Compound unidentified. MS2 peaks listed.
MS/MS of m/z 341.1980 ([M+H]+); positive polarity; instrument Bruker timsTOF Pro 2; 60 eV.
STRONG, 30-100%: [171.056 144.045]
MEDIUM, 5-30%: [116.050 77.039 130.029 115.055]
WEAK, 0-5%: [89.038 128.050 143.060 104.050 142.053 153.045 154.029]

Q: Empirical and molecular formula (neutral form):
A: C19H24N4O2
Q: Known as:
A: 2-[(1-cyclopentyl-5-phenyl-1H-pyrazol-4-yl)formamido]-N,N-dimethylacetamide
Q: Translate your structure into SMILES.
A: CN(C)C(=O)CNC(=O)c1cnn(C2CCCC2)c1-c1ccccc1
